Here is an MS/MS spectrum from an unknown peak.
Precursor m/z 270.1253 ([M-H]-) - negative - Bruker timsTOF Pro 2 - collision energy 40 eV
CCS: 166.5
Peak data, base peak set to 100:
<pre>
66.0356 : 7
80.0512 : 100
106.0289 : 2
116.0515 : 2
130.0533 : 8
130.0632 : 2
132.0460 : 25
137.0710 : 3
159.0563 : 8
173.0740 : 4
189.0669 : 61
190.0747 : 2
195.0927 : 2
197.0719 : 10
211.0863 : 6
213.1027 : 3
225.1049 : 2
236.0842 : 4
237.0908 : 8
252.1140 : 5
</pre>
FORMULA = C15H17N3O2
SMILES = CNC(=O)c1cc(C)ccc1NC(=O)c1cccn1C
